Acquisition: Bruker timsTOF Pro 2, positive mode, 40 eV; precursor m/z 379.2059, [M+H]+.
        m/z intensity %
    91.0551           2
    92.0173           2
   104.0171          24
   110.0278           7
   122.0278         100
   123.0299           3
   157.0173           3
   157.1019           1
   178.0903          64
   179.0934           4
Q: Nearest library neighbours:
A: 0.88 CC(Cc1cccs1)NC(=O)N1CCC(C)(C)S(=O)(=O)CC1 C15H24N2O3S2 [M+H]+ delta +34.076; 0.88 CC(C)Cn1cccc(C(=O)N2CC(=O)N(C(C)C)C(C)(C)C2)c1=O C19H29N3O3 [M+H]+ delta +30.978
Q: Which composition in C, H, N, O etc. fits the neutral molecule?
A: C20H30N2O3S
Q: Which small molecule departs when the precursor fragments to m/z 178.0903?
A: C13H15NO
Q: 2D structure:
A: CC1(C)CCN(C(=O)NCC2CCCC2c2ccccc2)CCS1(=O)=O
